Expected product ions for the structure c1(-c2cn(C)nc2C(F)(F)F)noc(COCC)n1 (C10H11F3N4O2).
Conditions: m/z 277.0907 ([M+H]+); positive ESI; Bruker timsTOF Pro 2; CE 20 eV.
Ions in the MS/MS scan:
dominant (>30%) | 257.086 [C10H11F2N4O2+]
intermediate (5-30%) | 156.040 171.048 191.057 [C8H7N4O2+] 219.079
minor (<5%) | 191.050 203.053 [C7H6F3N4+] 219.085 [C8H10F3N4+] 219.089 [C10H11N4O2+] 277.095
Ion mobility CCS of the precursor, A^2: 151.8
